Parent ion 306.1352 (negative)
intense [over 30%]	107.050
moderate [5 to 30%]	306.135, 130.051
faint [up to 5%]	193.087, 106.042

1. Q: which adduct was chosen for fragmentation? [M-H]-
2. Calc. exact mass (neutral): 307.1420
3. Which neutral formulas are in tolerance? C16H21NO5 (+1.6 ppm), C17H17N5O (-2.7 ppm), C11H22ClN5O3 (+4.4 ppm), C14H18FN5O2 (-6.4 ppm); 24 CHNOPSFCl formulas within 10 ppm
4. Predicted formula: C16H21NO5
5. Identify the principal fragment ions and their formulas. 130.051 C5H8NO3-; 107.050 C7H7O-
6. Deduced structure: Cc1ccccc1OCCCC(=O)N1CCOCC1C(=O)O
7. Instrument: Bruker timsTOF Pro 2
8. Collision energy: 20/40/60 eV combined
9. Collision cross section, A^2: 178.3
